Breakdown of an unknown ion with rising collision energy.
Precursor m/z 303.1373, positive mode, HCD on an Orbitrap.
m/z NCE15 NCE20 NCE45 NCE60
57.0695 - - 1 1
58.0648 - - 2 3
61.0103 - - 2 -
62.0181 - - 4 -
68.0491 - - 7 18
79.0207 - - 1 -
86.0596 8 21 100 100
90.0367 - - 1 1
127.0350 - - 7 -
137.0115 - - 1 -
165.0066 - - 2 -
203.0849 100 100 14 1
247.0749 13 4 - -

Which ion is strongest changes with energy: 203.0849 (C8H15N2O2S+) at the low end, 86.0596 (C4H8NO+) at the high end.
1. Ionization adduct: [M+H]+
2. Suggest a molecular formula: C13H22N2O4S
3. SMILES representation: CC(C)(C)OC(=O)N1CC(O)CC1C(=O)N1CCSC1
